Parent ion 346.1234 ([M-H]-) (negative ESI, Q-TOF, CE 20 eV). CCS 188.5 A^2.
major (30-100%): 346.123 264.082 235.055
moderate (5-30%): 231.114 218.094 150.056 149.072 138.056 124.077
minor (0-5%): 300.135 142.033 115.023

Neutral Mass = 347.1304
Formula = C17H21N3O3S
Fragments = 264.082 C12H14N3O2S-; 235.055 C11H11N2O2S-; 231.114 C13H15N2O2-; 218.094 C11H12N3O2-; 150.056 C8H8NO2-; 149.072 C8H9N2O-; 138.056 C7H8NO2-; 124.077 C7H10NO-
Smiles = NC(=O)Cc1ccc(NC(=O)C2CSCN2C(=O)C2CCC2)cc1
Name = N-[4-(carbamoylmethyl)phenyl]-3-cyclobutanecarbonyl-1,3-thiazolidine-4-carboxamide
